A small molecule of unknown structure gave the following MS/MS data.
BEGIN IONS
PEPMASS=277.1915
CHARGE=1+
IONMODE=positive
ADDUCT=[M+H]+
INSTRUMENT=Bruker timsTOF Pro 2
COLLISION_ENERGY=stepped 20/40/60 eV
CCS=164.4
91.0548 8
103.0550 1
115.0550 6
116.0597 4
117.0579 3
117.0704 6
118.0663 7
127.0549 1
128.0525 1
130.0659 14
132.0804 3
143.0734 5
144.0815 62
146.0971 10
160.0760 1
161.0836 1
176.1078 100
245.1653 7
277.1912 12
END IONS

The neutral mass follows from [M+H]+ as 277.1915 - 1.0073 = 276.1842 Da.
Formula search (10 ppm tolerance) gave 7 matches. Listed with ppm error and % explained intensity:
C16H24N2O2 +1.6 ppm, 96%
C11H25ClN6 +4.7 ppm, 42%
C9H21FN8O +7.2 ppm, 83%
Taking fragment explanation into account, C16H24N2O2 ranks highest (+1.6 ppm; RDBE 6).
The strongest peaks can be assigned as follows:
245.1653 C15H21N2O+, loss of methanol (CH4O)
176.1078 C11H14NO+, loss of C5H11NO
146.0971 C10H12N+, loss of C6H13NO2
144.0815 C10H10N+, loss of C6H15NO2
130.0659 C9H8N+, loss of C7H17NO2
118.0663 C8H8N+, loss of C8H17NO2
91.0548 C7H7+, loss of C9H18N2O2; benzyl/tropylium
The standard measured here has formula C16H24N2O2 and structure CCN(CC)C(=O)CN1CC(OC)Cc2ccccc21.
